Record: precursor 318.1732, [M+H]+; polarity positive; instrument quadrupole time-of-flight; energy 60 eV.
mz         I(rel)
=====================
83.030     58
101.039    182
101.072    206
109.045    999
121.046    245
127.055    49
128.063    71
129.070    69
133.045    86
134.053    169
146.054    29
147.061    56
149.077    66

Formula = C16H20FN5O
Smiles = CC(Cn1cncn1)NC(=O)NCC1(c2cccc(F)c2)CC1
